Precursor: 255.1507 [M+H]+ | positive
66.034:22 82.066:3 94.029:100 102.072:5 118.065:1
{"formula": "C13H19FN2O2", "precursor_ion": "C13H20FN2O2+", "fragments": "102.072 C5H9FN+, 94.029 C5H4NO+, 82.066 C5H8N+, 66.034 C4H4N+", "smiles": "CC(C)n1cccc1C(=O)N1CC(F)CC1CO", "instrument": "Bruker timsTOF Pro 2", "collision_energy": "60 eV", "ccs": "155.4"}
